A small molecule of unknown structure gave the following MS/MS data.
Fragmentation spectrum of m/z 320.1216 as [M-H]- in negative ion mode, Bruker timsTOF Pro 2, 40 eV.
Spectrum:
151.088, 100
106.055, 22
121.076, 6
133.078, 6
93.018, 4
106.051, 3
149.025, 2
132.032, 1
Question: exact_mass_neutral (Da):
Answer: 321.1289
Question: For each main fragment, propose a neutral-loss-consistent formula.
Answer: 151.088 C8H11N2O-; 133.078 C8H9N2-; 121.076 C7H9N2-
Question: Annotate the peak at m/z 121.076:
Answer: C7H9N2-
Question: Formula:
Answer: C16H17F2N3O2
Question: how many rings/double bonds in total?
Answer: 9
Question: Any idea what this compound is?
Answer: (2R,3R)-N-[(2,5-difluorophenyl)methyl]-2-(1H-pyrazol-4-yl)oxane-3-carboxamide
Question: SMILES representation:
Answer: C1(c2cn[nH]c2)OCCCC1C(=O)NCc1cc(F)ccc1F
